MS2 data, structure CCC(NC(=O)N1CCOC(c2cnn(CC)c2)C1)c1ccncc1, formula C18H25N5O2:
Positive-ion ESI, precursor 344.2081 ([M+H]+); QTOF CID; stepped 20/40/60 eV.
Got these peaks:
79.0424 / 0.20
106.0531 / 0.20
120.0814 / 0.16
134.0481 / 0.39
139.0872 / 0.09
163.0872 / 1.00
182.1293 / 0.41
344.2089 / 0.94
